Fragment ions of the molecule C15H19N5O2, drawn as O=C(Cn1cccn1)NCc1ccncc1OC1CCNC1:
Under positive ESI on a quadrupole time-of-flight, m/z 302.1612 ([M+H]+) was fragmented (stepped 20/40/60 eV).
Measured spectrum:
mz 70.065 abund 263 / mz 80.049 abund 115 / mz 81.045 abund 186 / mz 108.045 abund 316 / mz 123.056 abund 387 / mz 126.067 abund 173 / mz 233.104 abund 882 / mz 302.161 abund 999
Ion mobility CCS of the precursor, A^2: 168.2
